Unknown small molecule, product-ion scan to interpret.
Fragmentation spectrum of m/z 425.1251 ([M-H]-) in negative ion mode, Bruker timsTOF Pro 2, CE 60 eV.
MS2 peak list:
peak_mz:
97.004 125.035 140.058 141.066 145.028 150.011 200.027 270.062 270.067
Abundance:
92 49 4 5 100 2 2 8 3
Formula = C21H22ClF3N2O2
Smiles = CC(NC(=O)C(NC(=O)c1ccccc1Cl)C(C)C)c1cccc(C(F)(F)F)c1
